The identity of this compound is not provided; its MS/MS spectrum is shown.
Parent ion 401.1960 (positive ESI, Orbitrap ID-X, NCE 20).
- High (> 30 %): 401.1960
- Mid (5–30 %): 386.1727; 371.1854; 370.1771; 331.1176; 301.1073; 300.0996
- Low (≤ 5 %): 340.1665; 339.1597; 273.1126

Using [M+H]+, the arithmetic 401.1960 - 1.0073 gives 400.1887 Da for M.
Entry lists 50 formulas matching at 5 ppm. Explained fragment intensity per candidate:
C23H28O6 +0.3 ppm, 100%
C11H29ClN10O2S +0.8 ppm, 98%
C21H30F2O3S +0.9 ppm, 100%
Tied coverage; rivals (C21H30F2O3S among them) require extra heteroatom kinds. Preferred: C23H28O6, +0.3 ppm, RDBE 10.
The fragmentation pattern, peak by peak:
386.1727 C22H26O6+, loss of a methyl radical (CH3)
371.1854 C22H27O5+, loss of formaldehyde (CH2O)
370.1771 C22H26O5+, loss of CH3O
331.1176 C18H19O6+, loss of C5H10
301.1073 C17H17O5+, loss of C6H12O
300.0996 C17H16O5+, loss of C6H13O
What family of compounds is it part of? Phenylpropanoids and polyketides > Tannins > Hydrolyzable tannins
Most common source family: Schisandraceae
These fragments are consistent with Schisandrin B, C23H28O6 (COc1cc2c(c(OC)c1OC)-c1c(cc3c(c1OC)OCO3)CC(C)C(C)C2).
